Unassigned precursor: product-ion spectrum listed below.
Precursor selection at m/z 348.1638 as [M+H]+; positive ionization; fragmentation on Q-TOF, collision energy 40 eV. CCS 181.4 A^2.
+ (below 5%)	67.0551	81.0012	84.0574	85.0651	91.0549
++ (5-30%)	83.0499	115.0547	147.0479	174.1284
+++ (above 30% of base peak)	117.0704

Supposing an [M+H]+ ion, M works out to 348.1638 - 1.0073 = 347.1565 Da.
Exam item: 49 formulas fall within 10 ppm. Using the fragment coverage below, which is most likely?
C14H20F3N5O2 -1.1 ppm, 100%
C17H19F2N5O +2.2 ppm, 100%
C15H24F2N3O2P -2.6 ppm, 100%
C19H25NO3S +2.9 ppm, 100%
Tie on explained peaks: C19H25NO3S vs C14H20F3N5O2. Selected C19H25NO3S at +2.9 ppm, RDBE 8.
Which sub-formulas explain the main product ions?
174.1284 C12H16N+, loss of C7H10O3S
147.0479 C6H11O2S+, loss of C13H15NO
117.0704 C9H9+, loss of C10H17NO3S
115.0547 C9H7+, loss of C10H19NO3S
91.0549 C7H7+, loss of C12H19NO3S; benzyl/tropylium
84.0574 C5H8O+, loss of C14H18NO2S
83.0499 C5H7O+, loss of C14H19NO2S
Output: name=N-cyclopropyl-N-(2,3-dihydro-1H-inden-2-yl)-2-[1-(methanesulfonylmethyl)cyclopropyl]acetamide; formula=C19H25NO3S; smiles=CS(=O)(=O)CC1(CC(=O)N(C2CC2)C2Cc3ccccc3C2)CC1
